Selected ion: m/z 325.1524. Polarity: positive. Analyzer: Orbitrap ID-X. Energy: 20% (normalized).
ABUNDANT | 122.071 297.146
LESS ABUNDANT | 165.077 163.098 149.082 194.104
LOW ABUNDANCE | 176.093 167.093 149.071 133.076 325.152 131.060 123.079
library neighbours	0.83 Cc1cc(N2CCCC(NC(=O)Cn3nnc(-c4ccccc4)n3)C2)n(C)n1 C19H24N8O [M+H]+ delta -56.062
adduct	[M+H]+
formula	C15H16N8O
name	2-(5-phenyl-2H-1,2,3,4-tetrazol-2-yl)-N-{5H,6H,7H,8H-[1,2,4]triazolo[1,5-a]pyridin-6-yl}acetamide
smiles	N(C(=O)Cn1nnc(-c2ccccc2)n1)C1CCc2ncnn2C1
